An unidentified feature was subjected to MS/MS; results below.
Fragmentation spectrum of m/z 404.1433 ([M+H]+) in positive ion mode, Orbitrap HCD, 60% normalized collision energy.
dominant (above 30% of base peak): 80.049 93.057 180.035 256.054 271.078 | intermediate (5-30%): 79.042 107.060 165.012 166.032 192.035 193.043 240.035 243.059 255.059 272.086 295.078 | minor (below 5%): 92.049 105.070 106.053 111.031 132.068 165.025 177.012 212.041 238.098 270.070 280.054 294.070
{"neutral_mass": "403.1354", "formula": "C23H21N3O2S", "smiles": "C(c1ccncc1)N(C(=O)CCc1ccccc1)c1nc2ccc(OC)cc2s1"}
